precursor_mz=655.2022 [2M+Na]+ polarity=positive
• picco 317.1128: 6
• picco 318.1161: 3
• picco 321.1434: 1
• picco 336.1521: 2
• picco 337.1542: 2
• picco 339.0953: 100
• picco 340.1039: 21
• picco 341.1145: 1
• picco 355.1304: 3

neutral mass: 316.1059
formula: C16H16N2O5
instrument: Bruker timsTOF Pro 2
collision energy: stepped 20/40/60 eV
ccs: 247.3
